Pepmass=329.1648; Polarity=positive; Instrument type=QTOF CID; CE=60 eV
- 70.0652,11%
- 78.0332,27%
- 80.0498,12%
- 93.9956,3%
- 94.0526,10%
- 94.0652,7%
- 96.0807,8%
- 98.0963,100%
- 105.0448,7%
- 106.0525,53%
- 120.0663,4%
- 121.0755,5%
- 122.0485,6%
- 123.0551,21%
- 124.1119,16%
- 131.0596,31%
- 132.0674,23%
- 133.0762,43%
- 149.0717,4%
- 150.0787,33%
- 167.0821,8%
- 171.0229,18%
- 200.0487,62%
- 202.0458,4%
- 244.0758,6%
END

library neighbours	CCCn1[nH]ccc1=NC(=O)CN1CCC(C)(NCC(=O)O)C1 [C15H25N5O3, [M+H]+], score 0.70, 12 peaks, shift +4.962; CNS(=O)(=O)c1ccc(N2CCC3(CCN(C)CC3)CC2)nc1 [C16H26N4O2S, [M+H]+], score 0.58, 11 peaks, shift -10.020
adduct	[M+H]+
formula	C14H24N4O3S
fragments	200.0487 C7H10N3O2S+, 150.0787 C8H10N2O+, 133.0762 C8H9N2+, 106.0525 C6H6N2+, 98.0963 C6H12N+
smiles	CNS(=O)(=O)c1ccc(NCC(O)CN2CCCCC2)nc1
